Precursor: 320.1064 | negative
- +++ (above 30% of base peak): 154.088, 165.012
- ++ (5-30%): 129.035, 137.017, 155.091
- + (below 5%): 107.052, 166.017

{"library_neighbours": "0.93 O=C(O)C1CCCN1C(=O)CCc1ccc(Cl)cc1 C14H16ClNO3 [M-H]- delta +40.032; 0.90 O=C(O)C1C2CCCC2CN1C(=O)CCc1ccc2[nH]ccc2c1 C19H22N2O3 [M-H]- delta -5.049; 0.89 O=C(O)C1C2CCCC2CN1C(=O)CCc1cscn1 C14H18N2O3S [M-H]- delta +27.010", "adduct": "[M-H]-", "candidate_formulas": "C18H15F4N (-1.2 ppm), C12H23ClF3NOS (-1.3 ppm), C17H20ClNO3 (+1.6 ppm), C9H17FN7O3P (+6.9 ppm), C18H15N3O3 (+7.3 ppm); 52 CHNOPSFCl formulas within 10 ppm", "formula": "C17H20ClNO3", "fragments": "165.012 C9H6ClO-, 154.088 C8H12NO2-, 129.035 C9H5O-", "groups": "carboxylic acid; amide; benzene ring; piperidine; aryl chloride", "smiles": "O=C(O)C1CC12CCN(C(=O)CCc1ccccc1Cl)CC2", "name": "6-[3-(2-chlorophenyl)propanoyl]-6-azaspiro[2.5]octane-1-carboxylic acid", "instrument": "Bruker timsTOF Pro 2", "collision_energy": "40 eV", "ccs": "177.0"}
